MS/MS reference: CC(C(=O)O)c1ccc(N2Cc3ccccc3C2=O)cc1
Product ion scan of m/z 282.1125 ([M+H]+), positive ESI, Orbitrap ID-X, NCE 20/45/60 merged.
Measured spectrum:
91.0542 = 8.1
103.0542 = 3.4
105.0699 = 2.7
106.0651 = 6.9
115.0543 = 5.2
119.0491 = 2.4
130.0652 = 3.1
132.0445 = 2.7
143.0492 = 2.1
158.0601 = 5.2
180.0811 = 7.4
181.0888 = 6.9
191.0857 = 2.1
193.0889 = 3.0
208.0761 = 4.9
209.0837 = 4.7
217.0890 = 7.7
218.0968 = 29.8
236.1071 = 100.0
282.1126 = 79.5
